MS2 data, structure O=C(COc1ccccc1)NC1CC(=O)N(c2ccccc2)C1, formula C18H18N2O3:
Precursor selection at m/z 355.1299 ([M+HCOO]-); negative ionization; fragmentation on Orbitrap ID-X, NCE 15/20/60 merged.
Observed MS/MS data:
44.9976	30
92.0499	58	C6H6N-
93.0339	40	C6H5O-
150.0552	100	C8H8NO2-
158.0603	2	C10H8NO-
209.1073	4
309.1234	92	C18H17N2O3-
